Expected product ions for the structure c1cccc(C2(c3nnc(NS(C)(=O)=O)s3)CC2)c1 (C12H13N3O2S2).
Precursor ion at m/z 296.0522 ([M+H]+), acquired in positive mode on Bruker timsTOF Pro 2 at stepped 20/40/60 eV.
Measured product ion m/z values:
strong (>30%): 174.038 296.053
medium (5-30%): 115.055 130.066 143.074 147.027 148.025 149.041 176.054 217.067
CCS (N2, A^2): 164.9
